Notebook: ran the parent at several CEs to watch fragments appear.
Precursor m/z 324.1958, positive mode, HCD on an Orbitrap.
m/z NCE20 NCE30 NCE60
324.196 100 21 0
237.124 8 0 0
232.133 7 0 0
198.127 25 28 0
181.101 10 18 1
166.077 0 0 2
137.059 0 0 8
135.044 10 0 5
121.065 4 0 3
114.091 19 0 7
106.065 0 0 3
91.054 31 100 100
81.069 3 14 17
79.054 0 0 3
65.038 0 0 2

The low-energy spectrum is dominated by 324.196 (C21H26NO2+), the high-energy spectrum by 91.054 (C7H7+).
By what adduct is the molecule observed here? [M+H]+
Annotated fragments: 198.127 C14H16N+, 181.101 C14H13+, 135.044 C8H7O2+, 114.091 C6H12NO+, 91.054 C7H7+, 81.069 C6H9+
Which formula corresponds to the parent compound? C21H25NO2
Proposed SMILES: O=C(O)C1CCC(N(Cc2ccccc2)Cc2ccccc2)CC1
